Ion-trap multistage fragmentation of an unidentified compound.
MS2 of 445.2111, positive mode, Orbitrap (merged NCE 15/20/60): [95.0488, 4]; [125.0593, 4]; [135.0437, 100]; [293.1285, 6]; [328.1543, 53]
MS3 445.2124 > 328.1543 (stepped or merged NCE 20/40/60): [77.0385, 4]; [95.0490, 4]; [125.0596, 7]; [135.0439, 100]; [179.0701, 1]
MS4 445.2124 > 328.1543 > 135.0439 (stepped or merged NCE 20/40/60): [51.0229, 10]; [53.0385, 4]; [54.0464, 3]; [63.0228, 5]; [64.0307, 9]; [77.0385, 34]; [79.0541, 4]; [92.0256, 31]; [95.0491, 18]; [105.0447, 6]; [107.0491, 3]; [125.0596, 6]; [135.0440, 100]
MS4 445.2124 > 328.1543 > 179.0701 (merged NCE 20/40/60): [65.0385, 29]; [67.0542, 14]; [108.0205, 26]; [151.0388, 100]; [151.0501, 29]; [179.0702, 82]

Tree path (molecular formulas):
C27H29N2O4+ -(C8H7N)-> C19H22NO4+ -(C11H15NO2)-> C8H7O2+
1. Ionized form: [M+H]+
2. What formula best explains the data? C27H28N2O4
3. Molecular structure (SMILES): C(=O)(NCC(c1ccc(OCC)c(OC)c1)c1c[nH]c2ccccc12)c1ccc(OC)cc1
